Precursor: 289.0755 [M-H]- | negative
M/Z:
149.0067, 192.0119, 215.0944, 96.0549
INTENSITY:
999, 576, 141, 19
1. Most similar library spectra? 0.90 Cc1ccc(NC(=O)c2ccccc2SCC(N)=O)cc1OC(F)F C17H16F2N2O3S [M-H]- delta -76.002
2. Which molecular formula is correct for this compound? C13H14N4O2S
3. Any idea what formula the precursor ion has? C13H13N4O2S-
4. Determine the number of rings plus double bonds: 9
5. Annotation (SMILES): C(=O)(Nc1ccn(C)n1)c1ccccc1SCC(N)=O
6. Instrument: Bruker timsTOF Pro 2
7. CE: 20 eV
8. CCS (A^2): 168.3
